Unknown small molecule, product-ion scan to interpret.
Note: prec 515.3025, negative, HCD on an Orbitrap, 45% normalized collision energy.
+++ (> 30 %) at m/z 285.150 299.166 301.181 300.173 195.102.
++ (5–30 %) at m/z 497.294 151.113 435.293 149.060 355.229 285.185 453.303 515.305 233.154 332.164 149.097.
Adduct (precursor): [M-H]-
Neutral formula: C30H44O7
Resolved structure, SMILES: CC(CC(=O)CC(C)C1CC(O)C2(C)C3=C(C(=O)CC12C)C1(C)CCC(=O)C(C)(C)C1CC3O)C(=O)O
Identified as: Ganoderic acid A
